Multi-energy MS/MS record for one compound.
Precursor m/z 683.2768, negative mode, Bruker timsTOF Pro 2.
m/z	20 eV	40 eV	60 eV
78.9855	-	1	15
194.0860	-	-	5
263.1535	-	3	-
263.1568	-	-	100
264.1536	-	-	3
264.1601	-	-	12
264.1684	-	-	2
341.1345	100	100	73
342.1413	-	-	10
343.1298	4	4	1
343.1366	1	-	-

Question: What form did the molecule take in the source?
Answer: [2M-H]-
Question: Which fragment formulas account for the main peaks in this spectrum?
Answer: 263.1568 C15H20FN2O-; 78.9855 CH3O2S-
Question: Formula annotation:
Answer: C16H23FN2O3S
Question: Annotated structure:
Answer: N(C(C)C(=O)NC(c1cccc(F)c1)C1CCCC1)S(C)(=O)=O
Question: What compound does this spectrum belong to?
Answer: N-[cyclopentyl(3-fluorophenyl)methyl]-2-methanesulfonamidopropanamide
